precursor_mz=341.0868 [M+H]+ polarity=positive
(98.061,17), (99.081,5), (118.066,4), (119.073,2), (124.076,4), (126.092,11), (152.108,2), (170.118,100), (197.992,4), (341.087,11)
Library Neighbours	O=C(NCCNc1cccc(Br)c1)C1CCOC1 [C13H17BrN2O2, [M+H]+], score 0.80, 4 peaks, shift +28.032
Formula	C15H21BrN2O2
Name	N-{2-[(3-bromophenyl)amino]ethyl}-2-methyloxane-3-carboxamide
Smiles	CC1OCCCC1C(=O)NCCNc1cccc(Br)c1
Instrument	Bruker timsTOF Pro 2
Collision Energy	20/40/60 eV combined
Ccs	175.6
